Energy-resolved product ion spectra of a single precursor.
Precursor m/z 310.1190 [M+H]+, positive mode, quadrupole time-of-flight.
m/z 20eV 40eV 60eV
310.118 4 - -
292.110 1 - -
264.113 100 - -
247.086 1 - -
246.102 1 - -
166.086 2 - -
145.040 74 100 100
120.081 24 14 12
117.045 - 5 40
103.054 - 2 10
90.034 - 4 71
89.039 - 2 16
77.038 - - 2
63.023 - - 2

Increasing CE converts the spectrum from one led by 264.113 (C16H14N3O+) to one led by 145.040 (C8H5N2O+).
1. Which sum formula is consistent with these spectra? C17H15N3O3
2. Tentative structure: O=C(NC(Cc1ccccc1)C(=O)O)c1n[nH]c2ccccc12
